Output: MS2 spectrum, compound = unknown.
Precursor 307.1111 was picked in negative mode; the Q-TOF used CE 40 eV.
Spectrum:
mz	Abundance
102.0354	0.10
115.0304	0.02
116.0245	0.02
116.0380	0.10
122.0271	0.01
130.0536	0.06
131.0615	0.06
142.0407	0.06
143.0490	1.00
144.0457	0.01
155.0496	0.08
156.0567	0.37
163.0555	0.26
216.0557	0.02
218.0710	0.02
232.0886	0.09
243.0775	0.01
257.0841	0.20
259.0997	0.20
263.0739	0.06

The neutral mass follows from [M-H]- as 307.1111 + 1.0073 = 308.1184 Da.
formula_candidates=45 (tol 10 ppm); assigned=C16H13FN6; error=-0.6 ppm; rdbe=13
Peak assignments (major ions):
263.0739 C15H8FN4-, loss of CH4N2
142.0407 C8H4N3-, loss of C8H8FN3
131.0615 C8H7N2-, loss of C8H5FN4
102.0354 C7H4N-, loss of C9H8FN5
Which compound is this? 3-({[4-fluoro-3-(5-methyl-1H-1,2,3,4-tetrazol-1-yl)phenyl]amino}methyl)benzonitrile, C16H13FN6, SMILES Cc1nnnn1-c1cc(NCc2cccc(C#N)c2)ccc1F.
